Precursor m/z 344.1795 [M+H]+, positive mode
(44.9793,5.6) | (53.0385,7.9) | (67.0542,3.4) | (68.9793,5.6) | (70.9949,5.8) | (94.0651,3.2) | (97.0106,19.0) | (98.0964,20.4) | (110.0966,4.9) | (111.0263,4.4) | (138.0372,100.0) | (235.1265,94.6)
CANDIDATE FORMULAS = C19H25N3OS (+1.1 ppm), C18H27ClFNO2 (+2.3 ppm), C11H29N5O3S2 (+3.0 ppm), C10H26ClN7O4 (-3.7 ppm); 21 CHNOPSFCl formulas within 5 ppm
FORMULA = C19H25N3OS
FRAGMENTS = 235.1265 C13H19N2S+; 138.0372 C7H8NS+; 110.0966 C7H12N+; 98.0964 C6H12N+; 94.0651 C6H8N+; 67.0542 C5H7+; 53.0385 C4H5+
SMILES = Cc1cccnc1OCC1CCN(Cc2nc3c(s2)CCC3)CC1
INSTRUMENT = Orbitrap ID-X, MSn scans merged into one pseudo-MS2
COLLISION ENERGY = merged NCE 15/20/40/60
